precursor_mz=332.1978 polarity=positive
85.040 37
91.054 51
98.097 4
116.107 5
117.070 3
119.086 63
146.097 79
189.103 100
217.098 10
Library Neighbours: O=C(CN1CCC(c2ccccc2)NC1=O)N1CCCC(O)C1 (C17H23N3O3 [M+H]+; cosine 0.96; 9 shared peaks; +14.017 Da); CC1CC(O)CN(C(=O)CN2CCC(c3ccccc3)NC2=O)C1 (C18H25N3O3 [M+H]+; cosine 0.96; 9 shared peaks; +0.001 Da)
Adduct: [M+H]+
Formula: C18H25N3O3
Fragments: 189.103 C11H13N2O+, 146.097 C10H12N+, 119.086 C9H11+, 91.054 C7H7+, 85.040 C3H5N2O+
Groups: amide; alcohol; urea; benzene ring; piperidine
Smiles: CC1CCC(O)CN1C(=O)CN1CCC(c2ccccc2)NC1=O
Instrument: Bruker timsTOF Pro 2
Collision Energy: 40 eV
Ccs: 181.2
